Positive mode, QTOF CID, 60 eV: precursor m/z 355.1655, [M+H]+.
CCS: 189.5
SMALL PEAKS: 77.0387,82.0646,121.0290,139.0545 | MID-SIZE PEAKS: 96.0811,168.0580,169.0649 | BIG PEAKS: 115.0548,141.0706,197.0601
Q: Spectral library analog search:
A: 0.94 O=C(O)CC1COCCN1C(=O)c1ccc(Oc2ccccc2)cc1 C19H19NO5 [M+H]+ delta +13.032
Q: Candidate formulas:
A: C20H22N2O4 (+0.8 ppm), C19H27ClO4 (-4.4 ppm), C15H28FO6P (-7.1 ppm), C17H32Cl2OS (+8.8 ppm), C16H26N4OS2 (+9.7 ppm); 65 CHNOPSFCl formulas within 10 ppm
Q: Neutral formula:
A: C20H22N2O4
Q: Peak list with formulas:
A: 197.0601 C13H9O2+; 169.0649 C12H9O+; 168.0580 C12H8O+; 141.0706 C11H9+; 96.0811 C6H10N+
Q: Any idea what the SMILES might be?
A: NC(=O)CC1(O)CCCN(C(=O)c2ccc(Oc3ccccc3)cc2)C1
